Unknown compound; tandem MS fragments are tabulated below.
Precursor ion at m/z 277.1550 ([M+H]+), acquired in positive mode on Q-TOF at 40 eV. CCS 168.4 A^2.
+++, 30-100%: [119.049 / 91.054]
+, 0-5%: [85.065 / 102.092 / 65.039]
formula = C15H20N2O3
groups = amide, benzene ring
smiles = Cc1ccccc1C(=O)NCC(=O)NC1CCCOC1
